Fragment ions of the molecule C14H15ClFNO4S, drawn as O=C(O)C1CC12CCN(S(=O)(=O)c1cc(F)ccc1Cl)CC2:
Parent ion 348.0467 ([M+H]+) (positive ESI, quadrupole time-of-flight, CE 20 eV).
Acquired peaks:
302.0410; 100 | 348.0471; 33 = C14H16ClFNO4S+ | 108.0818; 14 | 221.9790; 13 = C7H6ClFNO2S+ | 109.0641; 3 = C7H9O+ | 330.0397; 3 = C14H14ClFNO3S+ | 155.0936; 3
Ion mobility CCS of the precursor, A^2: 169.9
